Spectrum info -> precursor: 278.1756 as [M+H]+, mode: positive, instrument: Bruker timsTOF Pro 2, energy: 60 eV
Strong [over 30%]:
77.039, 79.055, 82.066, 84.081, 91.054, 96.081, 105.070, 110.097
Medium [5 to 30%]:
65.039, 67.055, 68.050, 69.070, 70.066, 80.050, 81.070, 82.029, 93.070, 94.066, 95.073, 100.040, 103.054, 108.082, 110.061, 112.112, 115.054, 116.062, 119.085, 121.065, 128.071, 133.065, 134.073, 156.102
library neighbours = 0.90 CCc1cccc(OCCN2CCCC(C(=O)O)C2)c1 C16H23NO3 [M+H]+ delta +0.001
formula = C16H23NO3
diagnostic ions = 84.081 = tetrahydropyridinium (piperidine type); 77.039 = phenyl
groups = carboxylic acid, tertiary amine, benzene ring, piperidine
smiles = Cc1ccc(C)c(OCCN2CCCC(C(=O)O)C2)c1
